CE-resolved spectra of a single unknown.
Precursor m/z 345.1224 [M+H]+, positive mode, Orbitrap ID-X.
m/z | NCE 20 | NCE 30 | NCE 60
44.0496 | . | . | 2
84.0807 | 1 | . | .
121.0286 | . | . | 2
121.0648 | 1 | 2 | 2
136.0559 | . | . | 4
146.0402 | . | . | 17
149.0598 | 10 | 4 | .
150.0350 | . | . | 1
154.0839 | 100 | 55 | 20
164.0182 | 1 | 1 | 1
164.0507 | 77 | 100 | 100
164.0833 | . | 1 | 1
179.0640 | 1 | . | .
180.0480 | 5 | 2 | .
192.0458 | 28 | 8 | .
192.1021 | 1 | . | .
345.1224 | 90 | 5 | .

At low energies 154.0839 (C6H11F3N+) dominates the spectrum; 164.0507 (C9H7FNO+) does so at high energies.
Fragments: 192.0458 C10H7FNO2+, 164.0507 C9H7FNO+, 154.0839 C6H11F3N+, 149.0598 C9H9O2+, 146.0402 C9H5FN+
Formula: C16H16F4N2O2
Smiles: O=C1Nc2ccc(F)cc2C1CC(=O)N1CCCC(C(F)(F)F)C1
